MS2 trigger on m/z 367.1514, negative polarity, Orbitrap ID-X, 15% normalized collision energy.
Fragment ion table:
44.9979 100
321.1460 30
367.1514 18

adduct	[M+HCOO]-
candidate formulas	C16H22N2O5 (+1.0 ppm), C14H24F2N2O2S (+1.7 ppm), C17H18N6O (-3.1 ppm), C11H23ClN6O3 (+3.7 ppm), C11H23ClF4N4 (-4.8 ppm); 19 CHNOPSFCl formulas within 5 ppm
formula	C16H22N2O5
smiles	CC(O)(CNC(=O)NC1CCOCC1)c1ccc2c(c1)OCO2
